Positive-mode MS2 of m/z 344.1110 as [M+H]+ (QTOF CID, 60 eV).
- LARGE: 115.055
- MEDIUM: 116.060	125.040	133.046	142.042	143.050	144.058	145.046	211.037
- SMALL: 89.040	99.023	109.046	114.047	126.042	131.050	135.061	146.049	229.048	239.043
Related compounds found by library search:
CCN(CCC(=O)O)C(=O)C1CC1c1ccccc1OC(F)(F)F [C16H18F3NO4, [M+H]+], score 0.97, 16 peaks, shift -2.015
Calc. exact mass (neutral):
343.1031
Which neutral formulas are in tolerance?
C7H18F4N5O4P (+1.4 ppm), C16H16F3NO4 (+1.7 ppm), C12H23Cl2N3O4 (-8.3 ppm); 71 CHNOPSFCl formulas within 10 ppm
What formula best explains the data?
C16H16F3NO4
Rings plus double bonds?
8
Inferred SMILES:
O=C(NC1(C(=O)O)CCC1)C1CC1c1ccccc1OC(F)(F)F
Name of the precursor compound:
1-{2-[2-(trifluoromethoxy)phenyl]cyclopropaneamido}cyclobutane-1-carboxylic acid
